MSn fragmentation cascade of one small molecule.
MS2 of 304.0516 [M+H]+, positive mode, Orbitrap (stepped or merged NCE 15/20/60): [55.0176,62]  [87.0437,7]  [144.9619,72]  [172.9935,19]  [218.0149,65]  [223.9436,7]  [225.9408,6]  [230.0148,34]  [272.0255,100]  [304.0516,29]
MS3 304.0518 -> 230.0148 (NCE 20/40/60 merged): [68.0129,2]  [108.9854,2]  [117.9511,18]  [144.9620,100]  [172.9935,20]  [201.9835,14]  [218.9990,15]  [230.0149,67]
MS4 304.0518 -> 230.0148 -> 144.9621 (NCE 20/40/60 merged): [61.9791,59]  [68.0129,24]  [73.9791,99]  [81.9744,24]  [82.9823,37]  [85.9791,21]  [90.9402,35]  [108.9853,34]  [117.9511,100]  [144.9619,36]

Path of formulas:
C11H15ClN3O3S+ -(C3H6O2)-> C8H9ClN3OS+ -(C4H7NO)-> C4H2ClN2S+
Question: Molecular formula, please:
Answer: C11H14ClN3O3S
Question: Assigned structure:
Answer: CCSc1ncc(Cl)c(C(=O)NCCC(=O)OC)n1
